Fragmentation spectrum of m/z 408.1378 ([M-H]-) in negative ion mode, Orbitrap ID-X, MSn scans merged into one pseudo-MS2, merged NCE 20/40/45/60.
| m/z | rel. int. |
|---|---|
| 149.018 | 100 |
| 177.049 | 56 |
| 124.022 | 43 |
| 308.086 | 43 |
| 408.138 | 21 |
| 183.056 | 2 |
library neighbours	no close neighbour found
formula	C22H23N3O3S
fragments	308.086 C17H14N3OS-, 149.018 C7H5N2S-
neutral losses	C5H8O2 (a Boc group, as isobutene + CO2) to 308.086
smiles	CC(C)(C)OC(=O)N1CCc2cccc(C(=O)Nc3nc4ccccc4s3)c2C1
